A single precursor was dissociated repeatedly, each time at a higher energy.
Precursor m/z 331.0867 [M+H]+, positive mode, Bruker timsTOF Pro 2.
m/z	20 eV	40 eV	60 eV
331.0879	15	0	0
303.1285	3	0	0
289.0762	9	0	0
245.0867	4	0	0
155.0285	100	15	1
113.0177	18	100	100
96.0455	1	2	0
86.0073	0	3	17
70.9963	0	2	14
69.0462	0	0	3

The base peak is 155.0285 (C6H7N2OS+) when the collision energy is low and 113.0177 (C4H5N2S+) when it is high.
- Main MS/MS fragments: 155.0285 C6H7N2OS+; 113.0177 C4H5N2S+; 86.0073 C3H4NS+
- Based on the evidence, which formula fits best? C15H14N4O3S
- Enter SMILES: CC(=O)Nc1nc(Cn2c(-c3ccccc3C)noc2=O)cs1
